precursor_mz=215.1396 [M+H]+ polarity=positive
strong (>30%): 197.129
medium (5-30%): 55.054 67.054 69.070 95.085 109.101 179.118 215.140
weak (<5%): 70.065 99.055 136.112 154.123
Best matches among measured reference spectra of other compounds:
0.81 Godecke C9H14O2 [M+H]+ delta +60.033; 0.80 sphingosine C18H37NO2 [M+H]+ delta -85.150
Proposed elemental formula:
C10H18N2O3
Annotation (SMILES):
OC(=O)CCCCCC1NC(=O)NC1C
Annotated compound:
d-Desthiobiotin
Producer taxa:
Escherichia coli
Instrument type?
Orbitrap ID-X
Collision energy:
merged NCE 20/30/60
